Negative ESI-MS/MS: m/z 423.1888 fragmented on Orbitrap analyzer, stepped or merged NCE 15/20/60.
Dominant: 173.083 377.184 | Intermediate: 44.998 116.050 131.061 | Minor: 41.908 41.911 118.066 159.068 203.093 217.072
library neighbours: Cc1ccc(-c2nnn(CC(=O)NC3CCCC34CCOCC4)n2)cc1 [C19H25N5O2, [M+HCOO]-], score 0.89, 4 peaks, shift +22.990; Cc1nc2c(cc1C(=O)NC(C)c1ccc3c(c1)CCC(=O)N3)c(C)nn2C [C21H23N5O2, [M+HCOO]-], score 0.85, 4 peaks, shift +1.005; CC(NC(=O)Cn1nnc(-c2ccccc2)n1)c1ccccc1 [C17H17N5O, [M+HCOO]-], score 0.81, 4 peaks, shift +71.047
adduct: [M+HCOO]-
formula: C19H22N8O
smiles: Cc1ccc(-c2nnn(CC(=O)NC3CCCN(c4cccnn4)C3)n2)cc1
